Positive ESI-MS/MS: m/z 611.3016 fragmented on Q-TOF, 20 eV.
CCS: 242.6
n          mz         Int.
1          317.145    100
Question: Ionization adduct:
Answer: [2M+Na]+
Question: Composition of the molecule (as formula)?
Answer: C13H21F3N2O2
